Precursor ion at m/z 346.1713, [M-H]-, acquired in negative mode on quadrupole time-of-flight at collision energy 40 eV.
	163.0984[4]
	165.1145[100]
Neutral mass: 347.1780
Formula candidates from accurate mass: C17H25N5OS (+1.7 ppm), C14H23F6N3 (-3.0 ppm), C11H27F2N5O3S (-4.9 ppm), C13H27F2NO7 (+8.7 ppm), C21H27ClFN (-8.7 ppm); 35 CHNOPSFCl formulas within 10 ppm
Give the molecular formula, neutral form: C17H25N5OS
Top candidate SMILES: C1(c2n[nH]c(C)n2)CCN(C(=O)Cc2csc(C(C)(C)C)n2)CC1
Give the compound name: 2-(2-tert-butyl-1,3-thiazol-4-yl)-1-[4-(5-methyl-1H-1,2,4-triazol-3-yl)piperidin-1-yl]ethan-1-one
